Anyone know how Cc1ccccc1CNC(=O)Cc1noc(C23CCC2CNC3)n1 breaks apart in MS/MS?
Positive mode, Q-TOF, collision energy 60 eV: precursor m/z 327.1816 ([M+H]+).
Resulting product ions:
+++ (above 30% of base peak): m/z 105.070 [C8H9+]
++ (5-30%): m/z 77.039 [C6H5+] 79.055 [C6H7+] 103.055 [C8H7+]
